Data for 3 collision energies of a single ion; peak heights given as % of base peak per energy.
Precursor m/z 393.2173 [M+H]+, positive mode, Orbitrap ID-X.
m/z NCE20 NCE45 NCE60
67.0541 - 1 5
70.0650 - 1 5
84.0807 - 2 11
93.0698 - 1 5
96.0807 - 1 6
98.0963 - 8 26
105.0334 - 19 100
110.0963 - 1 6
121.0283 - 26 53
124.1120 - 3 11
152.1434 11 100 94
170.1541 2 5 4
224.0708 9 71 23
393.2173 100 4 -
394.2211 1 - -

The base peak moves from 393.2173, C24H29N2O3+, at the lowest energy to 105.0334, C7H5O+, at the highest.
MS2 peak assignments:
224.0708 C14H10NO2+; 152.1434 C10H18N+; 124.1120 C8H14N+; 121.0283 C7H5O2+; 105.0334 C7H5O+; 98.0963 C6H12N+; 84.0807 C5H10N+
Molecular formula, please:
C24H28N2O3
Compound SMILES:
N(C(=O)c1ccccc1)c1ccc(C(=O)OCC2CCCN3CCCCC23)cc1
